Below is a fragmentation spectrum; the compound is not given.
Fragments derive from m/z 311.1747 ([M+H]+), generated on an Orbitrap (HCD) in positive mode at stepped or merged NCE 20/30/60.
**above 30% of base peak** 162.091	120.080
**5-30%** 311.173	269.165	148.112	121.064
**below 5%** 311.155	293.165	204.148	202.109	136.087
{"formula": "C19H22N2O2", "groups": "amide, benzene ring", "smiles": "CC(=O)Nc1ccc(Cc2ccc(C)c(NC(C)=O)c2)cc1C", "name": "N-{4-[3-(acetylamino)-4-methylbenzyl]-2-methylphenyl}acetamide"}
